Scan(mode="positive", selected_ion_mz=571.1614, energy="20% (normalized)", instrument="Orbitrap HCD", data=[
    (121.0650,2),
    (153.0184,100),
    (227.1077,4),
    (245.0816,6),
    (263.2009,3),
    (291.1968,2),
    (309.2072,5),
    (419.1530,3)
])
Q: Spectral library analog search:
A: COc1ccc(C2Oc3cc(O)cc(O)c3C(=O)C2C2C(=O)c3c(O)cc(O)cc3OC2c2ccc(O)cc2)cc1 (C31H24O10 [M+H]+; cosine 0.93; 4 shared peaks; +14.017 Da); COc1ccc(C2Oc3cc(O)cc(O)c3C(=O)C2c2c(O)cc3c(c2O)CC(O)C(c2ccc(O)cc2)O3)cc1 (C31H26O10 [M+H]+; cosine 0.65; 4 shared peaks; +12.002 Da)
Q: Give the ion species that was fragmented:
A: [M+H]+
Q: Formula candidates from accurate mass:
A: C21H35Cl2F3N2O6S (-0.7 ppm), C41H24ClF (-1.6 ppm), C32H26O10 (+2.7 ppm); 380 CHNOPSFCl formulas within 5 ppm
Q: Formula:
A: C32H26O10
Q: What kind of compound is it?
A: Phenylpropanoids and polyketides > Flavonoids > Biflavonoids and polyflavonoids
Q: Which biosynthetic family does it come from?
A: Shikimates and Phenylpropanoids; Flavonoids; Flavanones
Q: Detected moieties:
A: ketone, phenol, methoxy, benzene ring
Q: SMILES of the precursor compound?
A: COc1ccc(C2Oc3cc(O)cc(O)c3C(=O)C2C2C(=O)c3c(O)cc(O)cc3OC2c2ccc(OC)cc2)cc1
Q: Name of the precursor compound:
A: (-)-CHAMAEJASMENIN B
Q: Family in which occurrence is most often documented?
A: Thymelaeaceae
